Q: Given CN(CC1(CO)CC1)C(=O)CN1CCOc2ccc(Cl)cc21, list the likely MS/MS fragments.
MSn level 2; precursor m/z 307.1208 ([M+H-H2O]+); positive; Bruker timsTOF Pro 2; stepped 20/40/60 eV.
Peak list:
126.996:44 154.007:12 182.034:36 307.124:100
CCS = 166.0
